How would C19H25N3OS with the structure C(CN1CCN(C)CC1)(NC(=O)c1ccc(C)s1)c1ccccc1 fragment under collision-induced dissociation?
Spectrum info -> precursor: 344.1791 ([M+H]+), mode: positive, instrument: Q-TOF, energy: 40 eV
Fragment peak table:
70.0654	3
98.0842	3
103.0551	2
105.0703	7
125.0063	100
160.1130	7
203.1551	4
244.0798	9
